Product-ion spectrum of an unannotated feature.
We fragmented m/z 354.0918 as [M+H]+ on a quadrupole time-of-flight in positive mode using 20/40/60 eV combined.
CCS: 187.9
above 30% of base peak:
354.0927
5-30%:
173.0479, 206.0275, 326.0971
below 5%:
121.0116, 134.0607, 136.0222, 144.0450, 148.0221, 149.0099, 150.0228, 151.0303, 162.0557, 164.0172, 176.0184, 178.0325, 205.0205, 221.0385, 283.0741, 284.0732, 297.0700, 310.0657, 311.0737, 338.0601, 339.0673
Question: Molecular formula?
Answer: C18H15N3O3S
Question: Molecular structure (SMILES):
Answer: COc1cccc(Nc2nc(-c3ccc4c(c3)NC(=O)CO4)cs2)c1
